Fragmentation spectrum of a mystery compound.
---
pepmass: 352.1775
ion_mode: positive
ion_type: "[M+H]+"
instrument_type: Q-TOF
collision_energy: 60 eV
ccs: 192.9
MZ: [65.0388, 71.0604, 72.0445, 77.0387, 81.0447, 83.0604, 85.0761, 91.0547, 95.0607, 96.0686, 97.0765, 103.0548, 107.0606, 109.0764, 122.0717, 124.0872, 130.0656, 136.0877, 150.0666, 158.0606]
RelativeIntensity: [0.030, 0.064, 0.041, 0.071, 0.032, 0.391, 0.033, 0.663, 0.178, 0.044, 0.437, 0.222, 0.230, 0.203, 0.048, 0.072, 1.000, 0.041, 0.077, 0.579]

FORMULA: C19H21N5O2
SMILES: c1cc(C)ccc1-c1cc(C(=O)N2CCNCC2c2nccn2C)on1
